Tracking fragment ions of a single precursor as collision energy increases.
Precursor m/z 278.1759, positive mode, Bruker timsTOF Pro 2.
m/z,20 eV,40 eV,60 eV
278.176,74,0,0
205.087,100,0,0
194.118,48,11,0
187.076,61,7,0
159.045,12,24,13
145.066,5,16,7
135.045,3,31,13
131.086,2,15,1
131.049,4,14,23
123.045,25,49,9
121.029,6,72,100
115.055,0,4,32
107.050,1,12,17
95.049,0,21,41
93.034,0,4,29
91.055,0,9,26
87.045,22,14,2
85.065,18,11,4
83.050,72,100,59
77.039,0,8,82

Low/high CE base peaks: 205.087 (C12H13O3+) / 121.029 (C7H5O2+).
Question: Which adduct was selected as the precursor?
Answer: [M+H]+
Question: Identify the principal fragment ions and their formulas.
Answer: 205.087 C12H13O3+, 194.118 C11H16NO2+, 187.076 C12H11O2+, 159.045 C10H7O2+, 145.066 C10H9O+, 135.045 C8H7O2+, 131.086 C10H11+, 131.049 C9H7O+
Question: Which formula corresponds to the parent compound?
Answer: C16H23NO3
Question: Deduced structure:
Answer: CC(C)CNC(=O)c1ccccc1OCC1CCCO1
Question: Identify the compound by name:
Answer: N-(2-methylpropyl)-2-[(oxolan-2-yl)methoxy]benzamide
